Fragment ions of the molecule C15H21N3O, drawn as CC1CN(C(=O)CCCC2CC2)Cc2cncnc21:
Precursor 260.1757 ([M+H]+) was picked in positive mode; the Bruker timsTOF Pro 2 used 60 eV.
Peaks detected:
121.077(100.0)  77.039(77.1)
118.054(53.1)  96.082(43.9)
79.054(41.6)  131.062(39.3)
106.067(38.8)  80.050(38.5)
94.065(37.4)  81.057(34.0)
133.077(21.6)  119.061(18.3)
93.058(15.1)  67.054(14.5)
123.092(12.5)  107.060(12.4)
